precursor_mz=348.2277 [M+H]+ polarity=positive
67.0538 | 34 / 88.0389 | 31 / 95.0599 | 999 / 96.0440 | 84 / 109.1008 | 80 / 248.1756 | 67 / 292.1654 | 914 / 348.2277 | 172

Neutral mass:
347.2209
Suggest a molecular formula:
C19H29N3O3
Q: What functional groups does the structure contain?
amide, carbamate, pyridine
Proposed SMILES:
n1ccc(NC(=O)C2CCC(C(C)NC(=O)OC(C)(C)C)CC2)cc1
Instrument:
Orbitrap ID-X
CE:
merged NCE 20/30/60
